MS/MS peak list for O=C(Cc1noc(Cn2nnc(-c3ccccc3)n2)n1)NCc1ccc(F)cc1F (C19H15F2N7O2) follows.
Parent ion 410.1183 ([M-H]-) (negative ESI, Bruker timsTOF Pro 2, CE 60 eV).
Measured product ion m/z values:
89.040 0.29
93.015 0.07
94.006 0.02
113.020 0.05
117.045 1.00
145.051 0.12
162.035 0.06
168.056 0.08
Collision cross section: 189.6
